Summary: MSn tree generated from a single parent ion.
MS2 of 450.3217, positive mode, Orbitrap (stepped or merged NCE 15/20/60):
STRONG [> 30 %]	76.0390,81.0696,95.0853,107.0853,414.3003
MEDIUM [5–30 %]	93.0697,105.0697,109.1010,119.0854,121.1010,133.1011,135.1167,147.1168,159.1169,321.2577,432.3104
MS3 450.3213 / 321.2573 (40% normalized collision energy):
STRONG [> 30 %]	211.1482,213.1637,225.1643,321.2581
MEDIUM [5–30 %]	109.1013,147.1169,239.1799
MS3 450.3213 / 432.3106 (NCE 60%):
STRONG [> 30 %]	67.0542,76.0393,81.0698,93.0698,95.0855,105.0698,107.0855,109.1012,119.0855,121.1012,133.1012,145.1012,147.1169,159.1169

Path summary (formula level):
C26H44NO5+, minus C2H11NO5 gives C24H33+
C26H44NO5+, minus H2O gives C26H42NO4+
Ion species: [M+H]+. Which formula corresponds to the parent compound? C26H43NO5. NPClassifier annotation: Terpenoids / Steroids / Cholane steroids. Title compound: Glycodeoxycholic acid. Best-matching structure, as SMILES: CC(CCC(=O)NCC(=O)O)C1CCC2C3CCC4CC(O)CCC4(C)C3CC(O)C12C. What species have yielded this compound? Streptomyces nigra, Caenorhabditis elegans.
